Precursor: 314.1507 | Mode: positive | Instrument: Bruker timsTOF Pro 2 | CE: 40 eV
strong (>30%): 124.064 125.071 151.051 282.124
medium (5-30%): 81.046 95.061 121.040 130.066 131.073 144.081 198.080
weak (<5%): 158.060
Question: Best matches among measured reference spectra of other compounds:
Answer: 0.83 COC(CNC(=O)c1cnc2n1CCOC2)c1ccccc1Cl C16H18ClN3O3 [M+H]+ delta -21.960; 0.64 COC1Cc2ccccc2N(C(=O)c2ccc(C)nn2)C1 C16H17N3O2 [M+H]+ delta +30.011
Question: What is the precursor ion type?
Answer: [M+H]+
Question: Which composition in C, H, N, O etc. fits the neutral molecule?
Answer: C17H19N3O3
Question: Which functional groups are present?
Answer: amide, methoxy, benzene ring, imidazole
Question: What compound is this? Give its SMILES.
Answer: COC1c2ccccc2CC1NC(=O)c1cnc2n1CCOC2
